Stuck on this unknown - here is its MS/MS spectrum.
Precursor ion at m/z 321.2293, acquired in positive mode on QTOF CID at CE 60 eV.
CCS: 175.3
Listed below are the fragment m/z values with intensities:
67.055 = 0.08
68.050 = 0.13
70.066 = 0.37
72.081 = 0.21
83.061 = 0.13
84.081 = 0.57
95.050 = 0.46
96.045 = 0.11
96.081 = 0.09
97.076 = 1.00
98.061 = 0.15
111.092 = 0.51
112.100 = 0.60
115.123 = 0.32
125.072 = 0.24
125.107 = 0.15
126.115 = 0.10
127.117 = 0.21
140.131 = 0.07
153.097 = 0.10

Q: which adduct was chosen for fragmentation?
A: [M+H]+
Q: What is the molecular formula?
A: C17H28N4O2
Q: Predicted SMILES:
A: CCN1CCN(C2CCN(C(=O)NCCc3ccco3)C2)CC1
Q: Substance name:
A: 3-(4-ethylpiperazin-1-yl)-N-[2-(furan-2-yl)ethyl]pyrrolidine-1-carboxamide
